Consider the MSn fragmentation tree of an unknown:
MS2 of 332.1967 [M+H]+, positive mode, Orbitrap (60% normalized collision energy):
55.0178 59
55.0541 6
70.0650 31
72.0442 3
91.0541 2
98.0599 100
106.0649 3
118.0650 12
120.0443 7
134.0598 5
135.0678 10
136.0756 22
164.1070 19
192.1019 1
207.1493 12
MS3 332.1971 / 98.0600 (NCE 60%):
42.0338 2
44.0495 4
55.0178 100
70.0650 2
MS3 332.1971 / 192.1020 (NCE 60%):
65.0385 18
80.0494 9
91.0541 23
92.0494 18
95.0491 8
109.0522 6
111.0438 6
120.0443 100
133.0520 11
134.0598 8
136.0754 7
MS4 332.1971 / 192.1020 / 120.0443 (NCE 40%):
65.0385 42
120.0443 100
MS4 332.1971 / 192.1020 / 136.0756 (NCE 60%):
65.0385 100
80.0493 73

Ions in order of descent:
C18H26N3O3+, minus C13H18N2O2 gives C5H8NO+
1. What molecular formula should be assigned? C18H25N3O3
2. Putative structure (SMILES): CCOc1ccccc1N1CCN(C(=O)C2CCCC(=O)N2)CC1
